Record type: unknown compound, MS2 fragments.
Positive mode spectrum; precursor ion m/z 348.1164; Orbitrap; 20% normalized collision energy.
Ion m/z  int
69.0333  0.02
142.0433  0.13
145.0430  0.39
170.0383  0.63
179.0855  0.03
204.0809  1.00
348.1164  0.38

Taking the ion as [M+H]+, the neutral mass is 348.1164 - 1.0073 = 347.1091 Da.
Candidates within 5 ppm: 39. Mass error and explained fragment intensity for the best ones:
C20H17N3OS -0.3 ppm, 100%
C10H15F2N9OS +0.8 ppm, 100%
C17H18FN3O2S -3.6 ppm, 100%
C8H20F2N7O2PS -3.9 ppm, 100%
Equal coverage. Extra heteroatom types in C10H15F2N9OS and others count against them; C20H17N3OS stands (-0.3 ppm, RDBE 14).
Diagnostic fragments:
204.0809 C15H10N+, loss of C5H8N2OS
179.0855 C14H11+, loss of C6H7N3OS
170.0383 C6H8N3OS+, loss of C14H10
145.0430 C5H9N2OS+, loss of C15H9N
142.0433 C5H8N3S+, loss of C15H10O
These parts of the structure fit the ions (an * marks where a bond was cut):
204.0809 *N=Cc1c2ccccc2cc2ccccc12
179.0855 *c1c2ccccc2cc2ccccc12
170.0383 *C=NNC1=NC(=O)C(CC)S1
145.0430 *NC1=NC(=O)C(CC)S1
The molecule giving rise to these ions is CCC1SC(NN=Cc2c3ccccc3cc3ccccc23)=NC1=O (C20H17N3OS).
